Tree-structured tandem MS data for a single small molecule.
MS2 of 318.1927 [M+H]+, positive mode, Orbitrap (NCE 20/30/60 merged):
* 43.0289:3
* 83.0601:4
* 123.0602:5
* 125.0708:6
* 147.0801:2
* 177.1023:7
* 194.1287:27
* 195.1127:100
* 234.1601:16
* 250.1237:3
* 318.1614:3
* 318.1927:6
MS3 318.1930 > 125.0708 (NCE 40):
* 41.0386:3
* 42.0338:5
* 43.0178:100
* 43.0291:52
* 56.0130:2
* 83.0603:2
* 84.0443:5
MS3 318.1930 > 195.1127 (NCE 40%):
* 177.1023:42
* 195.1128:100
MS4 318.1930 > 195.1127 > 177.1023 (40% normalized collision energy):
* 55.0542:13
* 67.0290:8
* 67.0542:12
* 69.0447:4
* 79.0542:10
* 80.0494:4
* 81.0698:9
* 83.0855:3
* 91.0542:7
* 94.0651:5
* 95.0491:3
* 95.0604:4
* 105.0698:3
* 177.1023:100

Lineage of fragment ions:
C16H24N5O2+ -(C10H15N3O)-> C6H9N2O+
FORMULA: C16H23N5O2
SMILES: Cc1nc(C(C)(C)NC(=O)c2cc(C3CCCCC3)[nH]n2)no1
NAME: 3-cyclohexyl-N-[2-(5-methyl-1,2,4-oxadiazol-3-yl)propan-2-yl]-1H-pyrazole-5-carboxamide
